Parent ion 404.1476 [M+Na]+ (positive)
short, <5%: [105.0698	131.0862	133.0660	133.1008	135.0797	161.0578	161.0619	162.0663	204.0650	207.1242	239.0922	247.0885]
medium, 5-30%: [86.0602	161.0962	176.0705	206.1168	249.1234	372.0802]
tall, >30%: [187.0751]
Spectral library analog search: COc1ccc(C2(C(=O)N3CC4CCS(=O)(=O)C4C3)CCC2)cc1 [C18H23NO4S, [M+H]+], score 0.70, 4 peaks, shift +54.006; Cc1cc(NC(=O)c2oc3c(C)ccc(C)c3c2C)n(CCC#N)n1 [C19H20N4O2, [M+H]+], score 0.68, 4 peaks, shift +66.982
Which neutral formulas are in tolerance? C22H23NO5 (+2.0 ppm), C16H25F2NO7 (-4.0 ppm), C17H21F2N5O3 (-7.5 ppm), C10H27ClF2N7O2P (-9.6 ppm); 84 CHNOPSFCl formulas within 10 ppm
Anyone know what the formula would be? C22H23NO5
How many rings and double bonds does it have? 12
Elucidated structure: c12oc(C(=O)NCCc3ccc(OCC(=O)O)cc3)c(C)c1c(C)ccc2C
Instrument: Bruker timsTOF Pro 2
Collision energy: 40 eV
Collision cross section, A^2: 193.3
